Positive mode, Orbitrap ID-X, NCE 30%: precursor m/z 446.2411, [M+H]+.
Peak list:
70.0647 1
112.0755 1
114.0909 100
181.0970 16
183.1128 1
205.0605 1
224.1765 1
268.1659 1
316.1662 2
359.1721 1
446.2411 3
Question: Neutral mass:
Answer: 445.2325
Question: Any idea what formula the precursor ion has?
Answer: C22H32N5O5+
Question: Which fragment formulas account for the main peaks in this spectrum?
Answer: 181.0970 C9H13N2O2+; 114.0909 C6H12NO+
Question: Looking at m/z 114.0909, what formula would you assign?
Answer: C6H12NO+
Question: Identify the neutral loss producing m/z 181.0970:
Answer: C13H19N3O3
Question: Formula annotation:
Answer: C22H31N5O5
Question: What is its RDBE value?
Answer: 10
Question: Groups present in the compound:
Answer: amide, methoxy, tertiary amine, benzene ring, piperidine, morpholine
Question: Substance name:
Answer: 1-[3-(3,4-DIMETHOXYPHENYL)-1,2,4-OXADIAZOL-5-YL]-N-[2-(MORPHOLIN-4-YL)ETHYL]PIPERIDINE-4-CARBOXAMIDE
Question: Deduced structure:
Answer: COc1ccc(-c2noc(N3CCC(C(=O)NCCN4CCOCC4)CC3)n2)cc1OC
